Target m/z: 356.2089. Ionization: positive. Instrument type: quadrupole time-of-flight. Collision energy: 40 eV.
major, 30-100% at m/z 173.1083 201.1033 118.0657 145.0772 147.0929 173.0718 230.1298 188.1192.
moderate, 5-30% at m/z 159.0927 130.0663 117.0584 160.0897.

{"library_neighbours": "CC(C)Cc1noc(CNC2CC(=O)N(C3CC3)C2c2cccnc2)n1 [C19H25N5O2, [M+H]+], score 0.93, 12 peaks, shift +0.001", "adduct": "[M+H]+", "formula": "C19H25N5O2", "smiles": "CC(C)(C)c1noc(CNC2CC(=O)N(C3CC3)C2c2cccnc2)n1"}
